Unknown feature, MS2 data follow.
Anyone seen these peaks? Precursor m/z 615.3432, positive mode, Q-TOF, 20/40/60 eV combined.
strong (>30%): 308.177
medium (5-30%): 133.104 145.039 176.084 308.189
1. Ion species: [2M+H]+
2. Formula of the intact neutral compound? C19H21N3O
3. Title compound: N-methyl-N-[1-(4-methylphenyl)propan-2-yl]-1H-indazole-7-carboxamide
4. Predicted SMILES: Cc1ccc(CC(C)N(C)C(=O)c2cccc3cn[nH]c23)cc1
